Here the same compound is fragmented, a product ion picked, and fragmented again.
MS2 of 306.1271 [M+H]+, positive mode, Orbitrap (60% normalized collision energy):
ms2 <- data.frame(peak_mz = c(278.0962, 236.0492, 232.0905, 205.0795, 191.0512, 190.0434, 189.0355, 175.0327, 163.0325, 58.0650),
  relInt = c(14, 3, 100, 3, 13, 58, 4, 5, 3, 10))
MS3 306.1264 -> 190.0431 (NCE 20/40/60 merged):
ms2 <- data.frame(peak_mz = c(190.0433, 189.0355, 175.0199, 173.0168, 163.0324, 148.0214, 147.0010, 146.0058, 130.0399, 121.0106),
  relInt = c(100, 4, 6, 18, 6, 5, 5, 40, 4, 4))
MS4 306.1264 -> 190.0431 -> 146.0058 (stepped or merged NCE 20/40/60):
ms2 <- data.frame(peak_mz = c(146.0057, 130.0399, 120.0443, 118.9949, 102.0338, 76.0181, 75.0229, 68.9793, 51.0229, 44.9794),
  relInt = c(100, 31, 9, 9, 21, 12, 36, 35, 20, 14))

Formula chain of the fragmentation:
C15H20N3O2S+ -(C6H12O2)-> C9H8N3S+ -(CH4N2)-> C8H4NS+
{"formula": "C15H19N3O2S", "smiles": "CCCNc1ncnc2sc3c(c12)C(C(=O)OCC)CC3"}
